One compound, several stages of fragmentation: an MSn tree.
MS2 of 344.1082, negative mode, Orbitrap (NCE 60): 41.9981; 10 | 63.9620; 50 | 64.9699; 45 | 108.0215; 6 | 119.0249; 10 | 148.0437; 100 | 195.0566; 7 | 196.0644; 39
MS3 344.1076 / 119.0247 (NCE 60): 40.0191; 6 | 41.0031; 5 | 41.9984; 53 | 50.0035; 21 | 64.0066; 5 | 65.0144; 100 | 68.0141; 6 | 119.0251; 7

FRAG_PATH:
C17H18N3O3S-, minus C11H15NO2S gives C6H3N2O-
- What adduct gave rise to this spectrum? [M-H]-
- State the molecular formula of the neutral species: C17H19N3O3S
- Structure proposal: O=C(Nc1cccnc1)c1cccc(S(=O)(=O)N2CCCCC2)c1
